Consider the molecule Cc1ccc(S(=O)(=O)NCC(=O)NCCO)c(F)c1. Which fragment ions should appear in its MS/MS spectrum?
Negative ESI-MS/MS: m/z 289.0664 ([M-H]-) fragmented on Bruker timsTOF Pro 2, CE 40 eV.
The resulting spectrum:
77.966:66[NO2S-] 89.040:168[C7H5-] 91.055:30[C7H7-] 109.046:999[C7H6F-] 115.051:45[C4H7N2O2-] 120.045:30 124.056:47 148.077:40 155.016:56[C7H7O2S-] 168.013:255[C7H6NO2S-] 173.008:82[C7H6FO2S-] 188.019:409[C7H7FNO2S-]
Ion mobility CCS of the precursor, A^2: 164.0
